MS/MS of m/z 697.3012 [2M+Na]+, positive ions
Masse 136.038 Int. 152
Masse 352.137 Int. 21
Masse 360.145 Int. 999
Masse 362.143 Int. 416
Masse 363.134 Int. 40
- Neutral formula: C17H24ClN3O2
- Main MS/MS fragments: 360.145 C17H24ClN3NaO2+
- Instrument: Bruker timsTOF Pro 2
- CE: 40 eV
- CCS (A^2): 257.5
